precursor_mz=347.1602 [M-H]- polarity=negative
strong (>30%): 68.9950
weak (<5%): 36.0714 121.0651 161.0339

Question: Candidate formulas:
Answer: C8H26Cl2N10O (+1.9 ppm), C16H23F3N2O3 (+4.0 ppm), C19H28N2S2 (-5.5 ppm), C21H23F3O (-7.5 ppm); 54 CHNOPSFCl formulas within 10 ppm
Question: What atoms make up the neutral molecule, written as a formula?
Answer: C16H23F3N2O3
Question: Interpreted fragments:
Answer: 68.9950 CF3-
Question: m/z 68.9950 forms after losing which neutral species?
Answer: C15H22N2O3
Question: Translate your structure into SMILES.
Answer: CC1CC1C(=O)N1CCC(C2OCCC2NC(=O)C(F)(F)F)CC1
Question: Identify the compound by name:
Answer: rac-2,2,2-trifluoro-N-[(2R,3S)-2-[1-(2-methylcyclopropanecarbonyl)piperidin-4-yl]oxolan-3-yl]acetamide
Question: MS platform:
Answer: Bruker timsTOF Pro 2
Question: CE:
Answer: 40 eV
Question: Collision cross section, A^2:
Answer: 183.5
